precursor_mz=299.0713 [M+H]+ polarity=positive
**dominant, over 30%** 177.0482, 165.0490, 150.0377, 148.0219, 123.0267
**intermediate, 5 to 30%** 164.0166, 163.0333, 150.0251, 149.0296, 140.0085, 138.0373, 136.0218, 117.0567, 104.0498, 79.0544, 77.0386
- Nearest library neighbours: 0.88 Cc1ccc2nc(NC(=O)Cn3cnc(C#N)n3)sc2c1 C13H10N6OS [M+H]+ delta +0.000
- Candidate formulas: C13H10N6OS (+1.2 ppm), C14H12F2O5 (-4.2 ppm), C10H8F2N6O3 (+4.8 ppm); 59 CHNOPSFCl formulas within 10 ppm
- What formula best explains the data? C13H10N6OS
- For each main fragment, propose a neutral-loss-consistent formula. 177.0482 C9H9N2S+; 165.0490 C8H9N2S+; 150.0377 C8H8NS+
- Unsaturation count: 12
- What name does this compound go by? 2-(3-cyano-1H-1,2,4-triazol-1-yl)-N-(4-methyl-1,3-benzothiazol-2-yl)acetamide
- Tentative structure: O=C(Cn1cnc(C#N)n1)Nc1nc2c(C)cccc2s1
- Instrument: Bruker timsTOF Pro 2
- Collision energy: 60 eV
- Collision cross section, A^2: 169.6
